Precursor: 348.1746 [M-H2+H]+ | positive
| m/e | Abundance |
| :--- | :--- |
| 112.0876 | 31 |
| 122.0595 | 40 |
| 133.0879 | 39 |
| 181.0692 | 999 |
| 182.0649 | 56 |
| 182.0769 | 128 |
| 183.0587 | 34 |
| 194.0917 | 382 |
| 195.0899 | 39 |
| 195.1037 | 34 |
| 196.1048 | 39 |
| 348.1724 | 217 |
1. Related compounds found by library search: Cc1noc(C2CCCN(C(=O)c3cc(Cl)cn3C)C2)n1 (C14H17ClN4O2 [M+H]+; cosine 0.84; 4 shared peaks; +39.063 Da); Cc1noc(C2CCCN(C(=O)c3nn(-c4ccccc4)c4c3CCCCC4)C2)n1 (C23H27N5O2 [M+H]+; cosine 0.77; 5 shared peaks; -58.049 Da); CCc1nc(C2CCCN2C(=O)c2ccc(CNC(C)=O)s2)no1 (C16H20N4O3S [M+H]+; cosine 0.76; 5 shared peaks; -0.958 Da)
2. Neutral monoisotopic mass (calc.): 349.1824
3. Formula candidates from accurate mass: C18H27N3O2S (+1.6 ppm), C13H27F4N3OS (+5.4 ppm), C16H26F3N3S (+8.6 ppm), C15H23N7O3 (-9.3 ppm), C15H28ClF4NO (+9.8 ppm); 39 CHNOPSFCl formulas within 10 ppm
4. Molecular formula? C18H27N3O2S
5. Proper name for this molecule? 1-[1-(4-ethyl-5-propylthiophene-2-carbonyl)piperidin-4-yl]imidazolidin-2-one
6. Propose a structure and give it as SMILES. CCCc1sc(C(=O)N2CCC(N3CCNC3=O)CC2)cc1CC
7. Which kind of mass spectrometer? Bruker timsTOF Pro 2
8. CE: 20 eV
9. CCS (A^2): 184.2
